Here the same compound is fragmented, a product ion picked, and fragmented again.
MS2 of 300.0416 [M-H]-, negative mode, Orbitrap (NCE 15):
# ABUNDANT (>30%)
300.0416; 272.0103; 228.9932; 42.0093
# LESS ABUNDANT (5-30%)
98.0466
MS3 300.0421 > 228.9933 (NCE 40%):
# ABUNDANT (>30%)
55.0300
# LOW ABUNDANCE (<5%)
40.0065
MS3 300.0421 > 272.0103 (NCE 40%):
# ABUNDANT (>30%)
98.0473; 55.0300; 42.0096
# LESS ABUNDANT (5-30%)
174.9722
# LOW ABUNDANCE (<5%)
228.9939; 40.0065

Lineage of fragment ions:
C11H12Cl2N5O- -(C2H4)-> C9H8Cl2N5O-
{"formula": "C11H13Cl2N5O", "smiles": "CCOc1c(Cl)cc(Cl)cc1CNc1nnnn1C"}
